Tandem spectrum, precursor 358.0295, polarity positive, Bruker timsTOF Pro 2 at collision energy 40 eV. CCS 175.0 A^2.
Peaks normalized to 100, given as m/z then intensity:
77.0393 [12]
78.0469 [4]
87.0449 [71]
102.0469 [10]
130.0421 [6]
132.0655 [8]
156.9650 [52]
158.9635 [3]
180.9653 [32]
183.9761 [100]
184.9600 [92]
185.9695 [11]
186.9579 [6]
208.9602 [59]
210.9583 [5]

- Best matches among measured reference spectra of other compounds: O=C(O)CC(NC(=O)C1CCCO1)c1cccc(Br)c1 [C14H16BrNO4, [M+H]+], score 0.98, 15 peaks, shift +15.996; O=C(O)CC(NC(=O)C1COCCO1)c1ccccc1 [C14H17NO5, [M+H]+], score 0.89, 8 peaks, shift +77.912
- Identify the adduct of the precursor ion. [M+H]+
- Uncharged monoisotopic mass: 357.0212
- Molecular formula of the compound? C14H16BrNO5
- MS2 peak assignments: 208.9602 C9H6BrO+, 183.9761 C7H7BrN+, 180.9653 C8H6Br+, 156.9650 C6H6Br+, 87.0449 C4H7O2+
- What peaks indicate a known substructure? 77.0393 = phenyl
- Detected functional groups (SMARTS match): carboxylic acid; amide; benzene ring; aryl bromide
- Compound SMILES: O=C(O)CC(NC(=O)C1COCCO1)c1cccc(Br)c1
